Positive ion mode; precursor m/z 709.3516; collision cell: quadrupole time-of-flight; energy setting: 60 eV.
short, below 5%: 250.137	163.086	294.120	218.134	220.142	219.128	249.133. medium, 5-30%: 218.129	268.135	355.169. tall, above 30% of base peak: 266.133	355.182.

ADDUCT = [2M+H]+
NEUTRAL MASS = 354.1726
FORMULA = C16H26N4O3S
FRAGMENTS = 266.133 C13H20N3OS+; 250.137 C13H20N3S+; 218.129 C12H16N3O+
SMILES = CON(C)C(=O)C(CCSC)NC(=O)c1cnc2n1C(C)CCC2
